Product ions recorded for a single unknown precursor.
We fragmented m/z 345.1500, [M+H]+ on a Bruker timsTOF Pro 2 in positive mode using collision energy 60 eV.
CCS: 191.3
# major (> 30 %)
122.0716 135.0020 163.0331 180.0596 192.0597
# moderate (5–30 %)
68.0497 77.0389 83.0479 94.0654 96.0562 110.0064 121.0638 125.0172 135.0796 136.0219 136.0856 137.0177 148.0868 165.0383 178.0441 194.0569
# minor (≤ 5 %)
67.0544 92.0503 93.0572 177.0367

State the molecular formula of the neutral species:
C16H20N6OS
Structural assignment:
CCc1nc(NCc2nnc(C3CCOCC3)[nH]2)c2ccsc2n1
